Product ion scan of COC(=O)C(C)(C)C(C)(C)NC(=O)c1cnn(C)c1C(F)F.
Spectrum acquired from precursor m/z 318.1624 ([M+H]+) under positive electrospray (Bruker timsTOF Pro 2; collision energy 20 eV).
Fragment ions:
# Large (> 30 %)
156.0575; 176.0637 [C6H8F2N3O+]; 216.0948 [C9H12F2N3O+]; 286.1366 [C13H18F2N3O2+]
# Medium (5–30 %)
73.0648 [C4H9O+]; 83.0855 [C6H11+]; 143.1071 [C8H15O2+]; 159.0371 [C6H5F2N2O+]
